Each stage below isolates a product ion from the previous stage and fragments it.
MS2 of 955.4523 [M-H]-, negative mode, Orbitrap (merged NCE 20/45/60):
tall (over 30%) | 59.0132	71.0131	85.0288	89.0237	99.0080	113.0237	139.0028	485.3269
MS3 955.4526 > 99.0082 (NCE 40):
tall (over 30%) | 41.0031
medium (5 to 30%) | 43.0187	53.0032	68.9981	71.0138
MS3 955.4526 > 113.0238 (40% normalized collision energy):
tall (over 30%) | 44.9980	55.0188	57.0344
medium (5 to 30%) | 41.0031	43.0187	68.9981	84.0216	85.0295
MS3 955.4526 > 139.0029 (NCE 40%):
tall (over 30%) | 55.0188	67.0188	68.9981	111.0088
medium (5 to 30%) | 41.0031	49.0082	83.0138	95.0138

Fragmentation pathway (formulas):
C47H71O20- -(C43H68O17)-> C4H3O3-
C47H71O20- -(C42H66O17)-> C5H5O3-
- Proposed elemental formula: C47H72O20
- Compound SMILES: CC1(C)CCC2(C(=O)OC3OC(CO)C(O)C(O)C3O)CCC3(C)C(=CCC4C5(C)CC(O)C(OC6OC(C(=O)O)C(O)C(OC7OCC(O)C(O)C7O)C6O)C(C)(C=O)C5CCC43C)C2C1
- Identity: Celosin H
